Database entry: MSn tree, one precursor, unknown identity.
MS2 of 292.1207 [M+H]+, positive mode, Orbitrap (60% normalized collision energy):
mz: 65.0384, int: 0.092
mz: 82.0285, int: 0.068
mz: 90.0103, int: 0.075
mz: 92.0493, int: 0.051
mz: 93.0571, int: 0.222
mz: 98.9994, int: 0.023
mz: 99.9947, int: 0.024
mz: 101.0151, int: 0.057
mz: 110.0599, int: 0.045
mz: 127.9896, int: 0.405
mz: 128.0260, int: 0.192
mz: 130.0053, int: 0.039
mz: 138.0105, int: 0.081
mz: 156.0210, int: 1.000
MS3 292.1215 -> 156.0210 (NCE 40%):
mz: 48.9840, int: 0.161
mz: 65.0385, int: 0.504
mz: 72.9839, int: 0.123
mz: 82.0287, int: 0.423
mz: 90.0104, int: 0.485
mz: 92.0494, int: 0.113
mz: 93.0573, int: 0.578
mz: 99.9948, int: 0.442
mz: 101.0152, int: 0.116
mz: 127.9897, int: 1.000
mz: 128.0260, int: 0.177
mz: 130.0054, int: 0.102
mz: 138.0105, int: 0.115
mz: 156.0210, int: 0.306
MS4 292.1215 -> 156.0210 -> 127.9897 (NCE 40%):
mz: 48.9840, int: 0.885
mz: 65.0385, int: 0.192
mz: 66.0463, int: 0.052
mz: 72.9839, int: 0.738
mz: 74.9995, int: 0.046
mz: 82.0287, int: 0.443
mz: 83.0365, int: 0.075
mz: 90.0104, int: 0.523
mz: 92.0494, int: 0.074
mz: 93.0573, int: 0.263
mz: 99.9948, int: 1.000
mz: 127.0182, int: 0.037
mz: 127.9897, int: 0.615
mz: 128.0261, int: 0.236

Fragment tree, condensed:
C15H19ClN3O+ -(C8H12N2)-> C7H7ClNO+ -(C2H4)-> C5H3ClNO+
Q: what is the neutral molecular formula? C15H18ClN3O
Elucidated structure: CCn1cc(Cl)cc1C(=O)NCC(N)c1ccccc1
